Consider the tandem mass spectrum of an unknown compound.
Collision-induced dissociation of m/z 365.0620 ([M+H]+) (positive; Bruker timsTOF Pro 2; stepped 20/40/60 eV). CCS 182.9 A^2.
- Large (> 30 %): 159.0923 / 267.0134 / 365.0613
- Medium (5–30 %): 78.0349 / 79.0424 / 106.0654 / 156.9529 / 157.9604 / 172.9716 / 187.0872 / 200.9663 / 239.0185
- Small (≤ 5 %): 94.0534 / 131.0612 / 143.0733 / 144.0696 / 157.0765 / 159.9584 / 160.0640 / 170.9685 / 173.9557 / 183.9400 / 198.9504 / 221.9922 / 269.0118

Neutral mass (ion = [M+H]+): 365.0620 - 1.0073 = 364.0547 Da.
Allowing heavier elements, C15H17BrN4O2 fits at +3.4 ppm (RDBE 9).
My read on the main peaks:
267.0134 C11H12BrN2O+, loss of C4H6N2O
200.9663 C6H6BrN2O+, loss of C9H12N2O
187.0872 C11H11N2O+, loss of C4H7BrN2O
159.0923 C10H11N2+, loss of C5H7BrN2O2
157.9604 C5H5BrN+, loss of C10H13N3O2
156.9529 C5H4BrN+, loss of C10H14N3O2
79.0424 C5H5N+, loss of C10H13BrN3O2
Suggested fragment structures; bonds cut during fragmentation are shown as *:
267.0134 *C1(NC(=O)c2ccncc2Br)CCCC1
200.9663 *NC(=O)c1ccncc1Br
187.0872 *c1cnccc1C(=O)NC1(*)CCCC1
157.9604 *c1ccncc1Br
We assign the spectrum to 3-bromo-N-[1-(5-ethyl-1,2,4-oxadiazol-3-yl)cyclopentyl]pyridine-4-carboxamide, formula C15H17BrN4O2, SMILES CCc1nc(C2(NC(=O)c3ccncc3Br)CCCC2)no1.
